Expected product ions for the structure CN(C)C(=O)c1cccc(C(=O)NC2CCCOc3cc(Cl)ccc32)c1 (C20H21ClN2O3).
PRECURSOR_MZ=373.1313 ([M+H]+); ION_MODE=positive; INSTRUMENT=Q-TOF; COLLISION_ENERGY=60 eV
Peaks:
115.055:146[C9H7+] 117.071:219[C9H9+] 125.016:999[C7H6Cl+] 131.050:423[C9H7O+] 141.011:319[C7H6ClO+] 145.066:515[C10H9O+] 146.073:832 148.040:153[C8H6NO2+]
